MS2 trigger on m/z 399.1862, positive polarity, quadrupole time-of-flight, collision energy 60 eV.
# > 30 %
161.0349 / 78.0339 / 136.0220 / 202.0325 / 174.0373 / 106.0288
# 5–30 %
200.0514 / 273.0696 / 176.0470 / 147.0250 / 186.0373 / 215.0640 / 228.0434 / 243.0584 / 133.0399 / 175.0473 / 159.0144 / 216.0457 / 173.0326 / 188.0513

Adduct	[M+H]+
Formula	C21H26N4O2S
Smiles	CNCC1CCCN(C(=O)c2cc(-c3cc(C)sc3C)nc3onc(C)c23)C1
